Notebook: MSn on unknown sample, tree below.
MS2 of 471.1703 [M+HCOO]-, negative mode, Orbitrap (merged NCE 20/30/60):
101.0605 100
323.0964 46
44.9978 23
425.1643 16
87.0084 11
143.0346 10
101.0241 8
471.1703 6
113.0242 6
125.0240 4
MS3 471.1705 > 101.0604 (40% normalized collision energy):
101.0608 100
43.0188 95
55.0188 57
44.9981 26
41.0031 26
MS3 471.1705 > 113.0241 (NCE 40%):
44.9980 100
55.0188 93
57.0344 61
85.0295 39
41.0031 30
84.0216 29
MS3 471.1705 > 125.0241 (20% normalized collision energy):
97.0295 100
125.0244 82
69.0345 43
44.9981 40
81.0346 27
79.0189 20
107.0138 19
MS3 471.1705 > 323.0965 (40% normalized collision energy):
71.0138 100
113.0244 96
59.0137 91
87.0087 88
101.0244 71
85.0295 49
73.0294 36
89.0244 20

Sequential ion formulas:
C18H31O14- -(C13H22O12)-> C5H9O2-
C18H31O14- -(C13H26O11)-> C5H5O3-
C18H31O14- -(C12H26O11)-> C6H5O3-
C18H31O14- -(C6H12O4)-> C12H19O10-
Q: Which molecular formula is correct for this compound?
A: C17H30O12
Q: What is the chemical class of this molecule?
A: Acyltrehaloses
Q: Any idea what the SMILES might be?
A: CCC(C)C(=O)OC1C(OC2OC(CO)C(O)C(O)C2O)OC(CO)C(O)C1O
